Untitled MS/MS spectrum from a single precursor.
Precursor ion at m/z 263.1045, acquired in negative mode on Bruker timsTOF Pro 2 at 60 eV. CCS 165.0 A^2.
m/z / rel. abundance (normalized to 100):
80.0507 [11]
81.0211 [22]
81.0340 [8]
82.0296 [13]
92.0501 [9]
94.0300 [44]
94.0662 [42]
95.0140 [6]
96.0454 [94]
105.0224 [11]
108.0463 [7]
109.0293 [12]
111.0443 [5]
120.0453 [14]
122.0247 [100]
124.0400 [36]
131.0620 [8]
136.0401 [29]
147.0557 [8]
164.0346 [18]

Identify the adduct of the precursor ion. [M-H]-. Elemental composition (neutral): C13H16N2O4. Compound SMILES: n1(CC(=O)NC2C3COCC32)c(C)cc(O)cc1=O. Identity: 2-(4-hydroxy-6-methyl-2-oxo-1,2-dihydropyridin-1-yl)-N-[(1R,5S,6R)-3-oxabicyclo[3.1.0]hexan-6-yl]acetamide.
